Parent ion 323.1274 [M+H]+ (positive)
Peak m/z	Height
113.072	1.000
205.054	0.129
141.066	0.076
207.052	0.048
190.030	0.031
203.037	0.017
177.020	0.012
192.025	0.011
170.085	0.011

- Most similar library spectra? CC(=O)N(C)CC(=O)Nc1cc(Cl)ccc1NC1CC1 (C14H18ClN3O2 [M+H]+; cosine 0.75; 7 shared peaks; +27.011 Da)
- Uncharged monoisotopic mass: 322.1197
- Assigned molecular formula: C15H19ClN4O2
- Which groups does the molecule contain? amide; aniline nitrogen; urea; benzene ring; aryl chloride
- Compound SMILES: N1(CC(=O)Nc2cc(Cl)ccc2NC2CC2)CCCNC1=O
- MS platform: Bruker timsTOF Pro 2
- Which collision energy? 40 eV
- Collision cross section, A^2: 173.2
